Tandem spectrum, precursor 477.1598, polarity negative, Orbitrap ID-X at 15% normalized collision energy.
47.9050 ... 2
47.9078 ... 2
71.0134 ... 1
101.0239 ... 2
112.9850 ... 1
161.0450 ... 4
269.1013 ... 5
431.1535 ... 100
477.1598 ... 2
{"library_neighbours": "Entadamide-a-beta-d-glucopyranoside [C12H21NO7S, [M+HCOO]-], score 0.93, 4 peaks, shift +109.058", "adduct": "[M+HCOO]-", "formula": "C19H28O11", "fragments": "431.1535 C19H27O11-, 269.1013 C13H17O6-, 161.0450 C6H9O5-", "neutral_losses": "CH2O2 (formic acid from the adduct) to 431.1535", "class": "Organic oxygen compounds > Organooxygen compounds > Carbohydrates and carbohydrate conjugates", "smiles": "C1(O)C(O)C(CO)OC(OCC2OC(OCc3ccccc3)C(O)C(O)C2O)C1O", "name": "Benzyl gentiobioside", "main_family": "Rosaceae"}
